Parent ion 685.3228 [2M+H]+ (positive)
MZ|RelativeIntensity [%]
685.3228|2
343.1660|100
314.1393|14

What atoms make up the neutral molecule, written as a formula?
C19H22N2O4
Best-matching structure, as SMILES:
COC(=O)C1CN(C(=O)C2CNC(=O)c3ccccc32)CC1C1CC1
Instrument:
Bruker timsTOF Pro 2
Collision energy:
20 eV
CCS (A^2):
254.9
